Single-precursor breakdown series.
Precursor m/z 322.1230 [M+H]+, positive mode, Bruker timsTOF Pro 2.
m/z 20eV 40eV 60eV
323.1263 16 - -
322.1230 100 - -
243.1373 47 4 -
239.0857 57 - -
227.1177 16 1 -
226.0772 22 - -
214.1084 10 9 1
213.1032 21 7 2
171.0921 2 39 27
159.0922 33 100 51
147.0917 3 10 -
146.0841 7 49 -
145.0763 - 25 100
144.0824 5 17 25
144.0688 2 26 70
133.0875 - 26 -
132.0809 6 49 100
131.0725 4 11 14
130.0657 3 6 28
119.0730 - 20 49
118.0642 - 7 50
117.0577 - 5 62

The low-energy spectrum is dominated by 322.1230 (C15H20N3O3S+), the high-energy spectrum by 145.0763 (C9H9N2+).
{"fragments": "243.1373 C14H17N3O+, 239.0857 C11H15N2O2S+, 227.1177 C14H15N2O+, 226.0772 C10H14N2O2S+, 213.1032 C13H13N2O+, 171.0921 C11H11N2+, 159.0922 C10H11N2+, 146.0841 C9H10N2+", "formula": "C15H19N3O3S", "smiles": "Cc1cc(CNc2cccc3c2CCN(S(C)(=O)=O)C3)no1"}
